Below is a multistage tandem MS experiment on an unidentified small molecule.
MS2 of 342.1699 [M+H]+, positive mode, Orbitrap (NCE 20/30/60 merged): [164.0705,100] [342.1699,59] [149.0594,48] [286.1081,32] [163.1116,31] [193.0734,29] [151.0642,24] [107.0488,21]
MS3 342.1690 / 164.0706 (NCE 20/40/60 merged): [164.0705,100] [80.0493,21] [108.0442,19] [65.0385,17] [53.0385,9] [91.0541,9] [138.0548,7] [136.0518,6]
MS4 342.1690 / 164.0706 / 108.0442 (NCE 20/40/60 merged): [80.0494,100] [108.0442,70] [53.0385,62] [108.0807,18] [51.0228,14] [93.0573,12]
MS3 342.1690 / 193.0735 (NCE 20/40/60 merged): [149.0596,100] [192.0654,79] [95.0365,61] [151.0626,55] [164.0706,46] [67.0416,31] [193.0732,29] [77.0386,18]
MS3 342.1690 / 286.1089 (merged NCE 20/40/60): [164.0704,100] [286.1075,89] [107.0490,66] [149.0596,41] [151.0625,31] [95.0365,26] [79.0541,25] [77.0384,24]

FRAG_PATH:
C20H24NO4+, minus C11H14O2 gives C9H10NO2+, minus C3H4O gives C6H6NO+
C20H24NO4+, minus C10H13O gives C10H11NO3+
C20H24NO4+, minus C4H8 gives C16H16NO4+
FORMULA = C20H23NO4
SMILES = CCC(C(=O)NCCC(O)c1ccc2c(c1)OCO2)c1ccccc1
